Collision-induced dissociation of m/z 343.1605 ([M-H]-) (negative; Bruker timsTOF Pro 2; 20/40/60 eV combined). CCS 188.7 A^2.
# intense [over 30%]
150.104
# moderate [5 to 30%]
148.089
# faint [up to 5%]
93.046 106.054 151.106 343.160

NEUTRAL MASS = 344.1671
FORMULA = C18H24N4OS
PRECURSOR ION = C18H23N4OS-
FRAGMENTS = 150.104 C8H12N3-, 148.089 C8H10N3-
GROUPS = urea; thioether; benzene ring; piperidine; imidazole
SMILES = n1cc[nH]c1C1CCCCN1C(=O)NC(C)c1ccc(SC)cc1
